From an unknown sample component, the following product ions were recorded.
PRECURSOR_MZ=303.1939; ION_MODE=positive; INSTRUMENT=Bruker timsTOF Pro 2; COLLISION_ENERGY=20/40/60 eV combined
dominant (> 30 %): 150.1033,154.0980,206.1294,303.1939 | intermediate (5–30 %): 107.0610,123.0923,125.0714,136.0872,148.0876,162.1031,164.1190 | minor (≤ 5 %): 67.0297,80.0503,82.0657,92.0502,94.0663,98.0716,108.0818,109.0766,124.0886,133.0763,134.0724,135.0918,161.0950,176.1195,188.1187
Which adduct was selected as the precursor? [M+H]+
Give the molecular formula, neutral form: C15H22N6O
Any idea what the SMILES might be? C(C1CN(c2nc(C)cc(C)n2)CCO1)n1nc(C)nc1C
